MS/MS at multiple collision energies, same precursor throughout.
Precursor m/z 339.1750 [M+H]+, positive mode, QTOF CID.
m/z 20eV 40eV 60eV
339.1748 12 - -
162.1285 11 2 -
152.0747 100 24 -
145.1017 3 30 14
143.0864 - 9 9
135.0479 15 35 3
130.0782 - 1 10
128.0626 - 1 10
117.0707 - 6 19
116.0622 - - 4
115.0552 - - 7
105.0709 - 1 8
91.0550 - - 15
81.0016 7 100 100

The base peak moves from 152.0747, C5H14NO2S+, at the lowest energy to 81.0016, CH5O2S+, at the highest.
Suggest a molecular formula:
C17H26N2O3S
Assigned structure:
CC(CCS(C)(=O)=O)NC(=O)NCC1(C)Cc2ccccc2C1
